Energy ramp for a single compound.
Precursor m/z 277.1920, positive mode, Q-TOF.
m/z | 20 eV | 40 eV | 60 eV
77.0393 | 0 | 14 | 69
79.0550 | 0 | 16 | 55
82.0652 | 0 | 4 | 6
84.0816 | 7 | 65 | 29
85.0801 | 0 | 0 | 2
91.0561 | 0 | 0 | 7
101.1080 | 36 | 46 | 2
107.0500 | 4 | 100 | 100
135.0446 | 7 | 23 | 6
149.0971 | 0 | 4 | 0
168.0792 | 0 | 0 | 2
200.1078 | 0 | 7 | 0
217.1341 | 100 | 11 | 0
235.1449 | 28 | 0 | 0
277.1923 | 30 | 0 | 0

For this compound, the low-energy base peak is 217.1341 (C13H17N2O+) and the high-energy base peak is 107.0500 (C7H7O+).
ADDUCT	[M+H]+
FRAGMENTS	235.1449 C13H19N2O2+, 217.1341 C13H17N2O+, 135.0446 C8H7O2+, 107.0500 C7H7O+, 101.1080 C5H13N2+, 84.0816 C5H10N+, 79.0550 C6H7+, 77.0393 C6H5+
FORMULA	C16H24N2O2
SMILES	CC(C)Oc1ccccc1CC(=O)N1CCC(CN)C1
NAME	1-[3-(aminomethyl)pyrrolidin-1-yl]-2-[2-(propan-2-yloxy)phenyl]ethan-1-one
